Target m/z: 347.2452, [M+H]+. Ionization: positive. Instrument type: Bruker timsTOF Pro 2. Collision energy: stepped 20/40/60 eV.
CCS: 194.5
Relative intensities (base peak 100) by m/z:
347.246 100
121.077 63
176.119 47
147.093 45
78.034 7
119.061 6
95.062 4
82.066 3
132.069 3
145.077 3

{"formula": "C19H30N4O2", "smiles": "CCOCC1CCN(C(=O)CN2CCN(c3ccccn3)CC2)CC1"}
